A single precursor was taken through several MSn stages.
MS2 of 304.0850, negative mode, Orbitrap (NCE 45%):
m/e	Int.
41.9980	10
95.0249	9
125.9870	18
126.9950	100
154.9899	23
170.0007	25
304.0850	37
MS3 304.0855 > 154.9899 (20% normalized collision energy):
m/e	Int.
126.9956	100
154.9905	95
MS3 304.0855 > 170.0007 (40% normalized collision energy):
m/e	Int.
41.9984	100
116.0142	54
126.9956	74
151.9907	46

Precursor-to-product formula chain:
C15H15ClN3O2- -(C8H11N3)-> C7H4ClO2-
C15H15ClN3O2- -(C8H10N2)-> C7H5ClNO2-
1. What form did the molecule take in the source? [M-H]-
2. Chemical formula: C15H16ClN3O2
3. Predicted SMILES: Cn1ncc2c1CCCN(C(=O)c1ccc(Cl)cc1O)C2
